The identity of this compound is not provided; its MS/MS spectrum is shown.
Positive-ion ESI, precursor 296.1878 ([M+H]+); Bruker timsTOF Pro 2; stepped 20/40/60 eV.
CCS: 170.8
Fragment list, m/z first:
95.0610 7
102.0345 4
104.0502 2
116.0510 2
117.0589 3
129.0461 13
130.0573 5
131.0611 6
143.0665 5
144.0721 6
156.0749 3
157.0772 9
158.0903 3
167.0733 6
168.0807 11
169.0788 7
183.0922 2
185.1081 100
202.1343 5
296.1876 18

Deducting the [M+H]+ adduct from the precursor gives 296.1878 - 1.0073 = 295.1805 Da.
Formula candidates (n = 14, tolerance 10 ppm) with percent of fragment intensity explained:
C14H22FN5O -1.1 ppm, 27%
C17H21N5 +2.8 ppm, 89%
C16H26ClN3 -3.4 ppm, 12%
C9H25N7O2S +5.0 ppm, 71%
C14H25N5S -8.6 ppm, 23%
Since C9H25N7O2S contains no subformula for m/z 202.1343, and C17H21N5 yields C12H16N3+, the latter is preferred.
Chosen: C17H21N5. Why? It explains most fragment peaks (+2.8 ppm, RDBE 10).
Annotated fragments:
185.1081 C12H13N2+, loss of C5H9N3
169.0788 C11H9N2+, loss of C6H13N3
168.0807 C12H10N+, loss of C5H12N4
167.0733 C12H9N+, loss of C5H13N4
157.0772 C10H9N2+, loss of C7H13N3
129.0461 C8H5N2+, loss of C9H17N3
95.0610 C5H7N2+, loss of C12H15N3
We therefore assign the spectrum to Cc1c[nH]nc1CNC1CCCN(c2ccccc2C#N)C1, a compound of formula C17H21N5.
